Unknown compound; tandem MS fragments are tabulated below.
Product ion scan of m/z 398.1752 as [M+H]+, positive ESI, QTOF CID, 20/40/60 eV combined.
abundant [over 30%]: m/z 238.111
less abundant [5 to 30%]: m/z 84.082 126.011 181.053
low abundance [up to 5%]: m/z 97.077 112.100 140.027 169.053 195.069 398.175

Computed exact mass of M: 397.1669. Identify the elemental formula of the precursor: C21H25ClN5O+. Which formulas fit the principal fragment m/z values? 238.111 C12H17ClN3+; 181.053 C9H10ClN2+; 126.011 C6H5ClN+; 112.100 C6H12N2+; 97.077 C5H9N2+; 84.082 C5H10N+. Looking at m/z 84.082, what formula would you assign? C5H10N+. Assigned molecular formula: C21H24ClN5O. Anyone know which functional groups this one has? tertiary amine; benzene ring; pyridine; piperazine; aryl chloride. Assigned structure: Cc1ccc(-c2noc(C(C)N3CCN(Cc4ccncc4Cl)CC3)n2)cc1.
